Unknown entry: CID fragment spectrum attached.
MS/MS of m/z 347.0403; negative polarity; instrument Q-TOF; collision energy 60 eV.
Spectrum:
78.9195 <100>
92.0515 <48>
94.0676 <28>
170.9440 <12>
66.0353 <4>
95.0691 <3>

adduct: [M-H]-
fragments: 170.9440 C6H4BrO-; 94.0676 C6H8N-; 92.0515 C6H6N-; 78.9195 Br-; 66.0353 C4H4N-
formula: C16H17BrN2O2
groups: amide; nitrile; benzene ring; aryl bromide
smiles: N#CC1(C(=O)NC2CCOc3c(Br)cccc32)CCCC1
